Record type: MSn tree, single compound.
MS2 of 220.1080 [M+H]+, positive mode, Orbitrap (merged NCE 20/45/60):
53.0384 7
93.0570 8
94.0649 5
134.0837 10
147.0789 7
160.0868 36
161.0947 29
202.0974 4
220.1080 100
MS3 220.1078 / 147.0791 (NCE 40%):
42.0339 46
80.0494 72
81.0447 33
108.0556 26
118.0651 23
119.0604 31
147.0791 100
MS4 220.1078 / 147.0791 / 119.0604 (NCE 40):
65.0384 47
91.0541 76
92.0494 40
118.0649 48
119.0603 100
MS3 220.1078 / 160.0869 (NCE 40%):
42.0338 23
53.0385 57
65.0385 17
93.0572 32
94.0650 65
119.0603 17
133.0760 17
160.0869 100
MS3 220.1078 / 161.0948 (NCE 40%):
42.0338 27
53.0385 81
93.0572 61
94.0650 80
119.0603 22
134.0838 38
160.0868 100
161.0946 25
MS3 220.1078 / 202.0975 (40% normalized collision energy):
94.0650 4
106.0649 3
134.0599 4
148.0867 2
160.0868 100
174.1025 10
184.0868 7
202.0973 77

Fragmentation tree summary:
C11H14N3O2+, minus C3H5O2 gives C8H9N3+, minus CH2N gives C7H7N2+
C11H14N3O2+, minus C2H4O2 gives C9H10N3+
C11H14N3O2+, minus C2H3O2 gives C9H11N3+
C11H14N3O2+, minus H2O gives C11H12N3O+
What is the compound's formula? C11H13N3O2. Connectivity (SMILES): Cc1nc2ccnn2c(C)c1CCC(=O)O.
